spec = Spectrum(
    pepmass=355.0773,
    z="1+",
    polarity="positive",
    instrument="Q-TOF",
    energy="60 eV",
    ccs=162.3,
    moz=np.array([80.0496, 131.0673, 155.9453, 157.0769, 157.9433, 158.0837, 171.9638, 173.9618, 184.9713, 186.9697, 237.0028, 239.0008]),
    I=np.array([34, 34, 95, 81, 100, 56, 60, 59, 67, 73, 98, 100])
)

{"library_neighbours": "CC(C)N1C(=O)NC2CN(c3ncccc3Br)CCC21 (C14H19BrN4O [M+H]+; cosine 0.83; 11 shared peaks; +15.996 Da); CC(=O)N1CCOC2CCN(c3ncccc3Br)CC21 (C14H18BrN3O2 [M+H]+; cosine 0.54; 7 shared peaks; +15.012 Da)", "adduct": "[M+H]+", "formula": "C14H19BrN4O2", "precursor_ion": "C14H20BrN4O2+", "fragments": "237.0028 C10H10BrN2+, 184.9713 C6H6BrN2+, 171.9638 C5H5BrN2+, 157.0769 C10H9N2+, 155.9453 C5H3BrN+", "groups": "methoxy, urea, pyridine, piperidine, aryl bromide", "smiles": "C(CN1C(=O)NC2CN(c3ncccc3Br)CCC21)OC"}
